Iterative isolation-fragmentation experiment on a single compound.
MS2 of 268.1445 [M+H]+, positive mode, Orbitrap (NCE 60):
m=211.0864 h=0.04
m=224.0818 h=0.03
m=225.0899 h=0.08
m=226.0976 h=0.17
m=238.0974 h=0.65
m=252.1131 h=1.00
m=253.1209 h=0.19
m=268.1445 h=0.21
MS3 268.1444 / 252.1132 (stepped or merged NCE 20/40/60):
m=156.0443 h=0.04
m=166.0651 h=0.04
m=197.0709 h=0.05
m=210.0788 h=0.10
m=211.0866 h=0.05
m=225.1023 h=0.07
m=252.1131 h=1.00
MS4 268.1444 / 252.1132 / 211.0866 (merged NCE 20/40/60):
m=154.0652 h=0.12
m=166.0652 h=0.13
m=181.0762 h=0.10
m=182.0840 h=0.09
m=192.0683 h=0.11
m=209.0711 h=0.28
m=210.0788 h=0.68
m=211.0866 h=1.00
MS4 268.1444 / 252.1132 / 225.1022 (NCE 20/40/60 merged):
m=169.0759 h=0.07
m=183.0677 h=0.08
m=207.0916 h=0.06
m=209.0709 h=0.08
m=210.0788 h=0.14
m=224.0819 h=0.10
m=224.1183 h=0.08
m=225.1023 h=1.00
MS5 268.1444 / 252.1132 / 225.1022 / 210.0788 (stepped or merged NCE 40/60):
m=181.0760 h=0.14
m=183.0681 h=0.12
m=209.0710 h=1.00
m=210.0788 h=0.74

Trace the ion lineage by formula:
C16H18N3O+, minus CH4 gives C15H14N3O+, minus C2H3N gives C13H11N2O+
C16H18N3O+, minus CH4 gives C15H14N3O+, minus CHN gives C14H13N2O+, minus CH3 gives C13H10N2O+
Proposed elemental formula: C16H17N3O. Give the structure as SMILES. CC(C)c1cc(-c2cncn2C)c2cccc(O)c2n1.
